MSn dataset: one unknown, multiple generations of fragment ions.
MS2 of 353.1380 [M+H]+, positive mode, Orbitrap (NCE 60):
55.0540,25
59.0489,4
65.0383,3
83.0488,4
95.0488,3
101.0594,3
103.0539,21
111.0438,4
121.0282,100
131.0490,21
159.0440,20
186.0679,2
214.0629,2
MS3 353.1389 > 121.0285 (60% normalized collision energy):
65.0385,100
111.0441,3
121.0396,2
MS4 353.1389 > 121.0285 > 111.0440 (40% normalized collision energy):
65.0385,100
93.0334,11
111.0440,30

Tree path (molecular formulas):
C21H21O5+ -(C14H16O3)-> C7H5O2+
- MolecularFormula: C21H20O5
- In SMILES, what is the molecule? c1cc(C(=O)c2ccc(OCCCCC(=O)O)cc2)ccc1OCC#C
